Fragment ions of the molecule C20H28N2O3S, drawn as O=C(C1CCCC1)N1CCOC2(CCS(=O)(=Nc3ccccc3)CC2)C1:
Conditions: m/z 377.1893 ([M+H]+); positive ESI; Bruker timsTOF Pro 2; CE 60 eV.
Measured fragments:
strong (>30%): 92.050 [C6H6N+]
medium (5-30%): 108.045 [C6H6NO+] 113.042
weak (<5%): 77.039 [C6H5+] 78.046 [C6H6+] 79.054 [C6H7+] 85.011 112.077 [C6H10NO+] 126.092 [C7H12NO+] 172.079 [C8H14NOS+] 174.096
